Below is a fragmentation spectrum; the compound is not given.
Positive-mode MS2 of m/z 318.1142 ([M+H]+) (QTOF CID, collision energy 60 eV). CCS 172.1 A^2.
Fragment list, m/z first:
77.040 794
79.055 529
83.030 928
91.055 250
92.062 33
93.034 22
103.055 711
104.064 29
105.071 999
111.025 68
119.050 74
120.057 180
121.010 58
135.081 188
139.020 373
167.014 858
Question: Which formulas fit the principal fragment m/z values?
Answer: 167.014 C8H4FO3+, 139.020 C7H4FO2+, 121.010 C7H2FO+, 120.057 C8H8O+, 111.025 C6H4FO+
Question: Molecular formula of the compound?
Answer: C17H16FNO4
Question: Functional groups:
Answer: carboxylic acid, amide, methoxy, benzene ring, aryl fluoride
Question: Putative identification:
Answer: 3-fluoro-4-{[2-(2-methoxyphenyl)ethyl]carbamoyl}benzoic acid
Question: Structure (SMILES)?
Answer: COc1ccccc1CCNC(=O)c1ccc(C(=O)O)cc1F
